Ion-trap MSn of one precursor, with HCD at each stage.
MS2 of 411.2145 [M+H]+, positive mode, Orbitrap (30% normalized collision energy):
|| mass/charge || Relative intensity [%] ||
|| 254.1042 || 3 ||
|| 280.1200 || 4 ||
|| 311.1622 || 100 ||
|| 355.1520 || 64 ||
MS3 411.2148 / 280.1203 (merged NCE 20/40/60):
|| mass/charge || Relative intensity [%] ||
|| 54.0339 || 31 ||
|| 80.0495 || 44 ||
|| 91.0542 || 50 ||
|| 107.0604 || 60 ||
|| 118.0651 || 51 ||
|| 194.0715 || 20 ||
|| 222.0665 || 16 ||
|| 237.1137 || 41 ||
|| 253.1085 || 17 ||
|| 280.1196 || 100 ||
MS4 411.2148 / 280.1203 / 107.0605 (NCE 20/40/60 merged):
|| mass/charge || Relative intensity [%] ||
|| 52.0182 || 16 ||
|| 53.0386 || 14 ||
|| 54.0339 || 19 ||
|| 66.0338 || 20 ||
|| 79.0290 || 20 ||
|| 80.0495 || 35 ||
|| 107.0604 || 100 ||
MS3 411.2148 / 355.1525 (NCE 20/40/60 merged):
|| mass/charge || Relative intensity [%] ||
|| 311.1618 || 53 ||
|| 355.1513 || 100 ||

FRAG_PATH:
C21H27N6O3+, minus C6H13NO2 gives C15H14N5O+
C21H27N6O3+, minus C4H8 gives C17H19N6O3+
- Top-ranked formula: C21H26N6O3
- 2D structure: CN(CCNc1ccc2ncc(-c3ccc(C(N)=O)cc3)n2n1)C(=O)OC(C)(C)C
